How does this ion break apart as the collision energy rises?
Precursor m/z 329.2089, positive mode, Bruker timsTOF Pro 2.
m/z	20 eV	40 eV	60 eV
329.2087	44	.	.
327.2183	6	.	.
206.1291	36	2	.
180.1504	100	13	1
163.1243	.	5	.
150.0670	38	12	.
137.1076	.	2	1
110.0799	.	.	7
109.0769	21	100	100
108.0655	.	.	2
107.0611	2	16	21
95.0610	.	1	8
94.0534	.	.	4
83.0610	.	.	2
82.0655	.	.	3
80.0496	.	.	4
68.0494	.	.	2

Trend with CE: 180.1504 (C10H18N3+) dominant early, 109.0769 (C6H9N2+) dominant late.
{"adduct": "[M+H]+", "fragments": "206.1291 C11H16N3O+, 180.1504 C10H18N3+, 150.0670 C7H8N3O+, 109.0769 C6H9N2+, 107.0611 C6H7N2+", "formula": "C17H24N6O", "smiles": "Cn1ncc2c1CC(C)(C)CN(C(=O)NCCc1cnccn1)C2"}
